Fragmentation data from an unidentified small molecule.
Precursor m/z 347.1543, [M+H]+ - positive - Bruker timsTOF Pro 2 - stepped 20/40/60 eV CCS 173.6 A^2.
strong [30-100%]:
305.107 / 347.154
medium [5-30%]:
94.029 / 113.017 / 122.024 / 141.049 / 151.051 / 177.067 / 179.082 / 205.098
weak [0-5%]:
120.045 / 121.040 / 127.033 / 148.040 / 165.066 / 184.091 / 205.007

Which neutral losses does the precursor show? C3H6 (propene) to 305.107
Identify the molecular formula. C17H22N4O2S
Putative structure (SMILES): CC(C)Oc1cccc(C(=O)N2CCCN(c3nccs3)CC2)n1
